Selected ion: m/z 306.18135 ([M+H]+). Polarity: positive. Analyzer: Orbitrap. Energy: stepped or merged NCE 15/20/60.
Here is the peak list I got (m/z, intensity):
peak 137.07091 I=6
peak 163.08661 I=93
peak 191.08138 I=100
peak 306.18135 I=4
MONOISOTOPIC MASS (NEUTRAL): 305.1739
Report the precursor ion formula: C16H24N3O3+
What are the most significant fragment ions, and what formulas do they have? 191.08138 C10H11N2O2+, 163.08661 C9H11N2O+, 137.07091 C7H9N2O+
Peak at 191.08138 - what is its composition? C10H11N2O2+
Loss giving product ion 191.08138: C6H13NO
What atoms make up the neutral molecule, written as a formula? C16H23N3O3
Note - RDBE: 7
Substructures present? amide
Putative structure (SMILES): CC(C(=O)NCC1CCOCC1)n1nc2c(cc1=O)CCC2
